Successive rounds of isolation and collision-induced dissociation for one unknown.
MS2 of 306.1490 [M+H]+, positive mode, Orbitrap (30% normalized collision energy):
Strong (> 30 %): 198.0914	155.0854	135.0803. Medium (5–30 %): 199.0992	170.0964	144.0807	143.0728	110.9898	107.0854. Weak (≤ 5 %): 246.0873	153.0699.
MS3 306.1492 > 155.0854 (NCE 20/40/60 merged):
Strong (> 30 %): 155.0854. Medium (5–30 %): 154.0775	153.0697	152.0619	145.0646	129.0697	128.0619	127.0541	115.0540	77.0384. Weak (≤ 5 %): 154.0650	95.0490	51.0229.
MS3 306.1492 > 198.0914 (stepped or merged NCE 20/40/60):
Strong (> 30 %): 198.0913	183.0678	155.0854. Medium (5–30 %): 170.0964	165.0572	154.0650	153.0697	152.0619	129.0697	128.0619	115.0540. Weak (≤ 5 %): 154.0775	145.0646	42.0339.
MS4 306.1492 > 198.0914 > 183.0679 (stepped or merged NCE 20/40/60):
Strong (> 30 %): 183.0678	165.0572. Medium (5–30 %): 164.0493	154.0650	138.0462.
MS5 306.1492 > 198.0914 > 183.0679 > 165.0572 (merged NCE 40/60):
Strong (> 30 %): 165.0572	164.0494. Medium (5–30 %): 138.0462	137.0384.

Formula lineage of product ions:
C20H20NO2+ -(C7H8O)-> C13H12NO+ -(CH3)-> C12H9NO+ -(H2O)-> C12H7N+
1. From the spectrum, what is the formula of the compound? C20H19NO2
2. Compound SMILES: Cc1ccc(OC(C)C(=O)Nc2cccc3ccccc23)cc1
